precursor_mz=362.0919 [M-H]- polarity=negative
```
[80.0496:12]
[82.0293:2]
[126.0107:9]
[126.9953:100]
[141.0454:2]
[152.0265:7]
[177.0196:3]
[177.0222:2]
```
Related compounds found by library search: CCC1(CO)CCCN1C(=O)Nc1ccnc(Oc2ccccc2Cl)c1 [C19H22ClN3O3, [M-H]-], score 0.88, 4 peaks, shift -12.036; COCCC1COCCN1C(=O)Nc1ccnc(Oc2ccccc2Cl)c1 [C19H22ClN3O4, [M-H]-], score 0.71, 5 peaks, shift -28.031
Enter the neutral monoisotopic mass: 363.0986
Give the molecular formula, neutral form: C17H18ClN3O4
Write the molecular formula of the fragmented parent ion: C17H17ClN3O4-
State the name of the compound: (2S,4R)-N-[2-(2-chlorophenoxy)pyridin-4-yl]-4-hydroxy-2-(hydroxymethyl)pyrrolidine-1-carboxamide
Best-matching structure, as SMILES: O=C(Nc1ccnc(Oc2ccccc2Cl)c1)N1CC(O)CC1CO
MS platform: Bruker timsTOF Pro 2
Which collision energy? 60 eV
CCS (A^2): 190.7
